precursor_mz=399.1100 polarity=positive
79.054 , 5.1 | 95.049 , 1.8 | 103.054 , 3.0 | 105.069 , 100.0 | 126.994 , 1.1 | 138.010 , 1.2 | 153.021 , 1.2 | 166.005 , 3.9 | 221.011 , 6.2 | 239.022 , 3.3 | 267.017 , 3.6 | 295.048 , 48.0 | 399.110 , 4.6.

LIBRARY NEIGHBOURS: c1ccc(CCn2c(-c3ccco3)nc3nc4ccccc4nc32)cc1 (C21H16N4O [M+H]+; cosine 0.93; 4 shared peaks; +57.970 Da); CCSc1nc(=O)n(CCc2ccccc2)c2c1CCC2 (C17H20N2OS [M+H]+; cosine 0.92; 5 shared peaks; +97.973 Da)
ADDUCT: [M+H]+
FORMULA: C21H19ClN2O4
FRAGMENTS: 295.048 C13H12ClN2O4+, 267.017 C11H8ClN2O4+, 221.011 C10H6ClN2O2+, 105.069 C8H9+, 79.054 C6H7+
SMILES: CCOC(=O)c1nn(-c2ccccc2Cl)c(=O)cc1OCc1ccc(C)cc1
INSTRUMENT: Orbitrap ID-X
COLLISION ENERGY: NCE 15/20/60 merged
